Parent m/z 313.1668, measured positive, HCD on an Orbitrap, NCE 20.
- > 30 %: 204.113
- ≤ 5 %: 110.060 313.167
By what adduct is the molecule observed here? [M+H]+
Monoisotopic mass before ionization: 312.1586
Chemical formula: C17H20N4O2
Assign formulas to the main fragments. 204.113 C11H14N3O+; 110.060 C6H8NO+
Which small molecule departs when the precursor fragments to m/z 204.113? C6H7NO
Elucidated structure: Cc1cnccc1OCC1CCN(C(=O)c2cnccn2)CC1
